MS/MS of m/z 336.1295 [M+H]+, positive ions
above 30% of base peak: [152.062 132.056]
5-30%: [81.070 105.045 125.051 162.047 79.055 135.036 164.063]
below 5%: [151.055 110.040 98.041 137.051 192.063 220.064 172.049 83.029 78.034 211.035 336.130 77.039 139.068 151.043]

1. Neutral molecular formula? C15H18FN5OS
2. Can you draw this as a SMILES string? O=C(CSCC1CCCC1)Nc1cc(-n2cnnn2)ccc1F
3. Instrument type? Bruker timsTOF Pro 2
4. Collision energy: 40 eV
5. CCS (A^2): 192.3
